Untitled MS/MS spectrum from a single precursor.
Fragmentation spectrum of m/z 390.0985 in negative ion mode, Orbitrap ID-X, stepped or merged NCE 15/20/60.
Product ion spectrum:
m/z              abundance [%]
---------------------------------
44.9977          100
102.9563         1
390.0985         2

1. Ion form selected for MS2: [M+HCOO]-
2. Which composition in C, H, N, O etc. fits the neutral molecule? C15H21Cl2N3O2
3. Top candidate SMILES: CN1CCOC(CNC(=O)NCCc2cc(Cl)cc(Cl)c2)C1
